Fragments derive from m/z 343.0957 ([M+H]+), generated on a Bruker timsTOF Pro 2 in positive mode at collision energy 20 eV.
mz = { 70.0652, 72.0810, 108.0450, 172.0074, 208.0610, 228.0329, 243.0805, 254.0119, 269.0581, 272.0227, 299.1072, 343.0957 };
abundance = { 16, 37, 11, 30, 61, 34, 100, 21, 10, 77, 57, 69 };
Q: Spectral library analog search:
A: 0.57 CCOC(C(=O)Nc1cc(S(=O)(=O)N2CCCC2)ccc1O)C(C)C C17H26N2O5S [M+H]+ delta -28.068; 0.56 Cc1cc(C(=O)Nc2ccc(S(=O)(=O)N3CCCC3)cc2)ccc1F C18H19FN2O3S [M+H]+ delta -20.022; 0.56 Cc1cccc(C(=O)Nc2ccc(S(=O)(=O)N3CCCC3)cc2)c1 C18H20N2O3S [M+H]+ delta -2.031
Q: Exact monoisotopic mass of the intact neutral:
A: 342.0886
Q: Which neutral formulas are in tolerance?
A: C14H18N2O6S (-0.4 ppm), C16H15N4O3P (+0.7 ppm), C15H19O7P (+4.6 ppm), C12H23O7PS (-5.2 ppm), C17H14N2O6 (+9.5 ppm); 103 CHNOPSFCl formulas within 10 ppm
Q: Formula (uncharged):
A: C14H18N2O6S
Q: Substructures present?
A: carboxylic acid; amide; phenol; sulfonamide; benzene ring; pyrrolidine
Q: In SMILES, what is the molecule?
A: C1CCN(S(=O)(=O)c2ccc(O)c(NC(=O)C(C)C(=O)O)c2)C1
